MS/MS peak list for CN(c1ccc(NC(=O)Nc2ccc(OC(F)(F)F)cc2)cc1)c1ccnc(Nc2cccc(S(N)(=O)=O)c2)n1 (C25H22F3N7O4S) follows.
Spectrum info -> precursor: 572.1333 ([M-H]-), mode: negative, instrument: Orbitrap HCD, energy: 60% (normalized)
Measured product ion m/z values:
<mass_to_charge>210.0339 290.1279 353.0820 369.1133 132.0563 84.9902 79.9808 196.0182 263.0608 249.0451 176.0323 354.0895</mass_to_charge>
<abundance>100 39 39 36 23 20 17 16 6 5 5 5</abundance>
<ann>"" "" "" "" "C7H6N3-" "CF3O-" "H2NO2S-" "" "C11H11N4O2S-" "C10H9N4O2S-" "" ""</ann>
